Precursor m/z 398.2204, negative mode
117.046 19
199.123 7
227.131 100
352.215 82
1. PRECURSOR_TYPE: [M+HCOO]-
2. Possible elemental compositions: C20H27N5O (+1.8 ppm), C16H32FNO6 (+2.4 ppm), C13H32N5O4P (+8.5 ppm); 23 CHNOPSFCl formulas within 10 ppm
3. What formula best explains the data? C20H27N5O
4. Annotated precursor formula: C21H28N5O3-
5. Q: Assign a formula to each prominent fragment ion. 352.215 C20H26N5O-; 227.131 C13H15N4-; 117.046 C7H5N2-
6. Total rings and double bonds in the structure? 10
7. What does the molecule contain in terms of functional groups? urea; benzene ring
8. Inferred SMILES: O=C(Nc1ccc(-c2nnc3n2CCCCC3)cc1)NC1CCCCC1
9. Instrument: Bruker timsTOF Pro 2
10. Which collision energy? stepped 20/40/60 eV
11. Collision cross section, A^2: 214.0
